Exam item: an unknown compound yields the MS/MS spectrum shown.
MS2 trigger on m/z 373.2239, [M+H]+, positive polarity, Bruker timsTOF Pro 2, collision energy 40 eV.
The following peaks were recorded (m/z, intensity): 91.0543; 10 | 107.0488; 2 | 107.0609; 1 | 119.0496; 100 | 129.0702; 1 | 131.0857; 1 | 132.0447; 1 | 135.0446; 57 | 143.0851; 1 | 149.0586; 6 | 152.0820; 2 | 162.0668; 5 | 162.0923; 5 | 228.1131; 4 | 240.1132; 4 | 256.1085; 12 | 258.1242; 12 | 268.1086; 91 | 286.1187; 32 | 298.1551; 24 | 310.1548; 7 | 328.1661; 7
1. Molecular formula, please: C20H28N4O3
2. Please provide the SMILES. CC1CCOC1c1nn(Cc2cccc(C(=O)N(C)C)c2)c(=O)n1C(C)C
